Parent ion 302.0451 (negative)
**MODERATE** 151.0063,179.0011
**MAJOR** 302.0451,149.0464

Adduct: [M-H]-
Neutral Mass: 303.0523
Candidate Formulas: C13H10ClN5O2 (+0.2 ppm), C6H9F4N7OS (-0.5 ppm), C16H11F2NOS (-1.9 ppm); 29 CHNOPSFCl formulas within 5 ppm
Formula: C13H10ClN5O2
Smiles: Cn1nccc1C(=O)Nc1nnc(-c2ccccc2Cl)o1
Instrument: Orbitrap ID-X
Collision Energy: NCE 20%
